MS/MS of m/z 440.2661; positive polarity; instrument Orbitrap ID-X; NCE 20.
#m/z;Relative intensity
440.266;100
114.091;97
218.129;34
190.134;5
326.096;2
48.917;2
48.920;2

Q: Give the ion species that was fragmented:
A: [M+H]+
Q: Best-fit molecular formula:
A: C24H33N5O3
Q: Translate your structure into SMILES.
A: c1(C)cc(C)nc(N2CCCC(C(=O)Nc3ccccc3OCCN3CCOCC3)C2)n1
Q: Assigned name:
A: EiM08-38574
